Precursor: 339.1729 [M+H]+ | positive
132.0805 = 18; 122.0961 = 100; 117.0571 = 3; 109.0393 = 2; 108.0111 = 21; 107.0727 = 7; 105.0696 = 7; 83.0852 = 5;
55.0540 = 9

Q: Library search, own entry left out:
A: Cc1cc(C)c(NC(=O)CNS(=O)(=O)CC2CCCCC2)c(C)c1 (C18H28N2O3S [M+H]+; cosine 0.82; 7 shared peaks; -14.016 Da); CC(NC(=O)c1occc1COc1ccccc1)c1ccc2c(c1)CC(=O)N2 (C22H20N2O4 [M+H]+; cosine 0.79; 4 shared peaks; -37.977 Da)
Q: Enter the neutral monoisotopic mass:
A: 338.1664
Q: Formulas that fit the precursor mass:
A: C17H26N2O3S (-2.3 ppm), C10H26N8OS2 (-4.4 ppm), C14H28Cl2N4O (+4.8 ppm); 22 CHNOPSFCl formulas within 5 ppm
Q: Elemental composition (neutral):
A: C17H26N2O3S
Q: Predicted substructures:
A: amide, sulfonamide, benzene ring
Q: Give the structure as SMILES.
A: Cc1ccc(C)c(NC(=O)CN(C2CCCCC2)S(C)(=O)=O)c1
Q: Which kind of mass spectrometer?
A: Orbitrap ID-X
Q: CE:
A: NCE 60%
